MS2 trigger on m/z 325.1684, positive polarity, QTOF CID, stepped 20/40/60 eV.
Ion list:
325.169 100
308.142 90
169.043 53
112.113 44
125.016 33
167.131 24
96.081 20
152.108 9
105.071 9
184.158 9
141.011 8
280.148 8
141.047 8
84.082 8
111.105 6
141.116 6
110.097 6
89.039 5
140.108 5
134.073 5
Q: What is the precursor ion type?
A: [M+H]+
Q: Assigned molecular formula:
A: C17H25ClN2O2
Q: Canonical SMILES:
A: Cc1cc(Cl)ccc1OC(C)C(=O)N1CCCC(C(C)N)C1
Q: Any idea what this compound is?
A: 1-[3-(1-aminoethyl)piperidin-1-yl]-2-(4-chloro-2-methylphenoxy)propan-1-one
